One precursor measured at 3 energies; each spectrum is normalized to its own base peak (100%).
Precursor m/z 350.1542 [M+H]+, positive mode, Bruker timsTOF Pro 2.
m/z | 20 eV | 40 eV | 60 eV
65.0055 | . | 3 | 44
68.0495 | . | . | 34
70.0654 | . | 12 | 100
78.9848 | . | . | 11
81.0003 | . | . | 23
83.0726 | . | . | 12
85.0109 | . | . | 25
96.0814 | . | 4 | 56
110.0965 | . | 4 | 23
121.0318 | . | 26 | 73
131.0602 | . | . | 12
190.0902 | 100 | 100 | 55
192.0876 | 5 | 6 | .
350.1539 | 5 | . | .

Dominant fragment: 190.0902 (C8H16NO2S+) at low energy, 70.0654 (C4H8N+) at high energy.
fragments	190.0902 C8H16NO2S+; 131.0602 C8H7N2+; 121.0318 C4H9O2S+; 110.0965 C7H12N+; 96.0814 C6H10N+; 83.0726 C5H9N+; 81.0003 CH5O2S+; 78.9848 CH3O2S+
formula	C17H23N3O3S
smiles	N(Cc1nc(-c2ccc(C)cc2)no1)(C(C)CS(C)(=O)=O)C1CC1
